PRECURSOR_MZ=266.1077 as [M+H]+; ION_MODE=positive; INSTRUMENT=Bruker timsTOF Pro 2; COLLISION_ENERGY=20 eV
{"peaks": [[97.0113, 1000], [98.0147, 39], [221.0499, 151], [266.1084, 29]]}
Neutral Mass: 265.0997
Candidate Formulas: C11H15N5OS (+2.6 ppm), C10H17ClFN3O2 (+4.1 ppm), C6H15F4N5S (+7.5 ppm), C13H13F2N3O (-8.5 ppm), C12H16N3O2P (+9.1 ppm); 17 CHNOPSFCl formulas within 10 ppm
Formula: C11H15N5OS
Precursor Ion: C11H16N5OS+
Smiles: CN(C)C(=O)NCc1cn(Cc2cccs2)nn1
